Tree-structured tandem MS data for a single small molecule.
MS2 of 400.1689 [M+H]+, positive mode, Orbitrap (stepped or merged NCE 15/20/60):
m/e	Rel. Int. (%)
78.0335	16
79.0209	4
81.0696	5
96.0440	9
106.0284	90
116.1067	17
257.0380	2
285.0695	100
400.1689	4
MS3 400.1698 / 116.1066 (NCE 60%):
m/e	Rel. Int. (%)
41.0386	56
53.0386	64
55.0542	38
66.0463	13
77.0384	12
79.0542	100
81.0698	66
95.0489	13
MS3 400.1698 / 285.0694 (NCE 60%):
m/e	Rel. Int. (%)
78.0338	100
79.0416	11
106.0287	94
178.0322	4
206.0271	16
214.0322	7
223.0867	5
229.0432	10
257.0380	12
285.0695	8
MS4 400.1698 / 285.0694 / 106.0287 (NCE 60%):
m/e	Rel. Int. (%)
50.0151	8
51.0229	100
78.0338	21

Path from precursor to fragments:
C21H26N3O3S+, minus C15H12N2O2S gives C6H14NO+
C21H26N3O3S+, minus C6H13NO gives C15H13N2O2S+, minus C9H9NOS gives C6H4NO+
1. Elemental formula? C21H25N3O3S
2. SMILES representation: O=C(Nc1sc2c(c1C(=O)NC1CCC(O)CC1)CCCC2)c1cccnc1
